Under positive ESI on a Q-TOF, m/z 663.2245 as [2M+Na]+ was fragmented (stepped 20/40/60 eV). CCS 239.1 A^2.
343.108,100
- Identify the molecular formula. C16H17FN2O4
